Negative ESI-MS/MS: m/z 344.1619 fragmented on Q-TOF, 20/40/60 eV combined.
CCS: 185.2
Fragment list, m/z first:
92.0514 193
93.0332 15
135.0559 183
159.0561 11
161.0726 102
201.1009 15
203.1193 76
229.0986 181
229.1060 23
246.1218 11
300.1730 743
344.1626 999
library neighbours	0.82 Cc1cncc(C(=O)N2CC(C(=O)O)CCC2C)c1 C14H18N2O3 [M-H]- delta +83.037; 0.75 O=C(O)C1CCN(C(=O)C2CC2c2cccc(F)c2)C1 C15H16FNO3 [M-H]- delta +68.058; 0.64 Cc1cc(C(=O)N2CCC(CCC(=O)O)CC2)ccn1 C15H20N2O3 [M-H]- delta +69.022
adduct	[M-H]-
neutral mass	345.1689
candidate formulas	C18H23N3O4 (+0.9 ppm), C12H24N7O3P (+3.9 ppm), C14H29ClFNO5 (-7.7 ppm); 47 CHNOPSFCl formulas within 10 ppm
formula	C18H23N3O4
smiles	Cc1ncc(C(=O)O)cc1C(=O)N1CCC(C(=O)N2CCCC2)CC1
